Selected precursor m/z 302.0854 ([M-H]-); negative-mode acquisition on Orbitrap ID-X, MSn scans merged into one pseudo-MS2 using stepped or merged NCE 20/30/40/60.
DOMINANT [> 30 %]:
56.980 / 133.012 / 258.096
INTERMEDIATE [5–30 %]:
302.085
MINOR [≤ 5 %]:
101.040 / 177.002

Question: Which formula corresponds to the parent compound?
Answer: C16H17NO3S
Question: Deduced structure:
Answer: c1csc2c(C(=O)N3CCCCC3CC(=O)O)cccc12
